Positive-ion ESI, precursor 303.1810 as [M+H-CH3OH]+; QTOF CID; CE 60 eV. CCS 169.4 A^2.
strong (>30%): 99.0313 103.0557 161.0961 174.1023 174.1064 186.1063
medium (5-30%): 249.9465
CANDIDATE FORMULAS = C17H34O2S2 (-0.3 ppm), C12H27ClN8O (+0.9 ppm), C17H26N4O3 (-1.7 ppm), C20H30O2S (+9.8 ppm); 21 CHNOPSFCl formulas within 10 ppm
FORMULA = C17H26N4O3
PRECURSOR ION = C16H23N4O2+
FRAGMENTS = 174.1023 C10H12N3+
RDBE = 7
GROUPS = amide, methoxy, pyrazole, pyrimidine
SMILES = COC(OC)C(C)NC(=O)CCc1c(C)nc2cc(C)nn2c1C
